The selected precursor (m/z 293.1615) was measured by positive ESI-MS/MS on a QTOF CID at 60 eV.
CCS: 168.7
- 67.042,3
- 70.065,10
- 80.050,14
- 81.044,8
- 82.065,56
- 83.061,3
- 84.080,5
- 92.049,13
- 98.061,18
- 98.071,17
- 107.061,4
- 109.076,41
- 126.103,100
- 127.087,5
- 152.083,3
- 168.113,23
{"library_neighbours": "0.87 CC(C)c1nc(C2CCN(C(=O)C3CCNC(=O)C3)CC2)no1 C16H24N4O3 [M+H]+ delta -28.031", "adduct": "[M+H]+", "candidate_formulas": "C11H21FN4O4 (-1.6 ppm), C14H20N4O3 (+2.3 ppm), C8H21N8O2P (+5.9 ppm), C9H20F4N4O2 (+6.8 ppm), C14H23ClF2N2 (+8.4 ppm); 14 CHNOPSFCl formulas within 10 ppm", "formula": "C14H20N4O3", "fragments": "168.113 C8H14N3O+, 126.103 C6H12N3+, 109.076 C6H9N2+, 98.061 C5H8NO+, 82.065 C5H8N+", "smiles": "Cc1nc(C2CCN(C(=O)C3CC(=O)N(C)C3)CC2)no1"}
